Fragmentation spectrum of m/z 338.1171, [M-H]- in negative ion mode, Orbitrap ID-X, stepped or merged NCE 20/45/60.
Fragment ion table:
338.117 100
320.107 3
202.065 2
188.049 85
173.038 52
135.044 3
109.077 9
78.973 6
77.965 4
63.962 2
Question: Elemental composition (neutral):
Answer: C15H21N3O4S
Question: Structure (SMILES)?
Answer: Cc1nn(C)c(C)c1S(=O)(=O)NCC1(O)CCCc2occc21
